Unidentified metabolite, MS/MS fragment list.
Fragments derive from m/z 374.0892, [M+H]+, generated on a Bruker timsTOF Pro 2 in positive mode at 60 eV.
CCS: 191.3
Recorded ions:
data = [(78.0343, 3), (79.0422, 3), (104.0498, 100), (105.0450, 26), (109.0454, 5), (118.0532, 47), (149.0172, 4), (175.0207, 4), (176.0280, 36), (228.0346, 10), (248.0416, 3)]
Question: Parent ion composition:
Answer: C17H14F2N5OS+
Question: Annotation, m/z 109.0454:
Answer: C7H6F+
Question: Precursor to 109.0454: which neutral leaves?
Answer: C10H8FN5OS
Question: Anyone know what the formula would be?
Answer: C17H13F2N5OS
Question: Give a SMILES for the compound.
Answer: FC(F)Oc1ccccc1CNc1nn2cc(-c3cccnc3)nc2s1
